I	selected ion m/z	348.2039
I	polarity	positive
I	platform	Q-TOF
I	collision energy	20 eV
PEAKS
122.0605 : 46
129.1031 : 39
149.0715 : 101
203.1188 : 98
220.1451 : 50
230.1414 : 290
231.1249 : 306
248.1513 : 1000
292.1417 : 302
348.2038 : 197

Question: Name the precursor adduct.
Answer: [M+H]+
Question: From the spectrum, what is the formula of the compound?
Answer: C17H25N5O3
Question: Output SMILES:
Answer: CC(C)(CNC(=O)OC(C)(C)C)NC(=O)Cn1nnc2ccccc21
Question: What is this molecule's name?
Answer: tert-butyl N-{2-[2-(1H-1,2,3-benzotriazol-1-yl)acetamido]-2-methylpropyl}carbamate
